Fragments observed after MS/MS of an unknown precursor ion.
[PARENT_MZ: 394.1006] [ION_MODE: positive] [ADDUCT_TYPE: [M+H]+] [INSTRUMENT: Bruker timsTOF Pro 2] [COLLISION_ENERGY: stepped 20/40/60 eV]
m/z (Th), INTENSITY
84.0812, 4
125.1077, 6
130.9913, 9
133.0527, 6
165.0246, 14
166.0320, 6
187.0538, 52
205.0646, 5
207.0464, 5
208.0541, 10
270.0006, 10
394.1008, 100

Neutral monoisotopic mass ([M+H]+): 394.1006 - 1.0073 = 393.0933 Da
Elemental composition C16H19N5O3S2 (+1.0 ppm, RDBE 10), picked from 167 formulas within 10 ppm.
Fragments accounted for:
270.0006 C9H8N3O3S2+, loss of C7H12N2
208.0541 C9H10N3OS+, loss of C7H10N2O2S
187.0538 C7H11N2O2S+, loss of C9H9N3OS
130.9913 C3H3N2O2S+, loss of C13H17N3OS
125.1077 C7H13N2+, loss of C9H7N3O3S2
Structure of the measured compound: N-[3-(3-methoxyphenyl)-1,2,4-thiadiazol-5-yl]-1-(2-methylpropyl)-1H-imidazole-4-sulfonamide, C16H19N5O3S2, COc1cccc(-c2nsc(NS(=O)(=O)c3cn(CC(C)C)cn3)n2)c1.
